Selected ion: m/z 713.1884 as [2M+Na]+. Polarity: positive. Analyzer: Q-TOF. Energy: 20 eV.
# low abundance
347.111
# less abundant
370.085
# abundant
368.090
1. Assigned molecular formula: C16H16ClN5O2
2. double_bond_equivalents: 11
